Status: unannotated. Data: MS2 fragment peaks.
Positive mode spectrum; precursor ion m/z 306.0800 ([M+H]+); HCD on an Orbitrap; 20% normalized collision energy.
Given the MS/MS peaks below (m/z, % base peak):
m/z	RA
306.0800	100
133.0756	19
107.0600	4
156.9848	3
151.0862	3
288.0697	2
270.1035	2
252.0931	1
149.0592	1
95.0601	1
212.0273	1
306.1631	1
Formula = C15H13ClFN3O
Smiles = C1C(NC(=O)c2ccc(F)cc2Cl)CN1c1ccccn1
